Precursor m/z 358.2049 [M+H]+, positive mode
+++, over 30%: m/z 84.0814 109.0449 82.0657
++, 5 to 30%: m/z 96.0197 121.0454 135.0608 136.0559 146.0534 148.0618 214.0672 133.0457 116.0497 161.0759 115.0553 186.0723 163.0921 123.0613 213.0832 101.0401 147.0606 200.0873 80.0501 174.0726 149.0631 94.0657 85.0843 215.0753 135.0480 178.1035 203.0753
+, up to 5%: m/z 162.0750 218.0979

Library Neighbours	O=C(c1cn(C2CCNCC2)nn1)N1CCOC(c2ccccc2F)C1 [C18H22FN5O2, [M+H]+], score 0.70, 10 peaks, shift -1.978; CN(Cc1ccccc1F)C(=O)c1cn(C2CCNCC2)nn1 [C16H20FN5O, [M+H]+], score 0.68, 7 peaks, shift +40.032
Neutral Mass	357.1965
Formula	C19H24FN5O
Diagnostic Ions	109.0449 = fluorobenzyl, 84.0814 = tetrahydropyridinium (piperidine type)
Smiles	CC1CCN(C(=O)c2cn(C3CCNCC3)nn2)C1c1cccc(F)c1
Instrument	Bruker timsTOF Pro 2
Collision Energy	60 eV
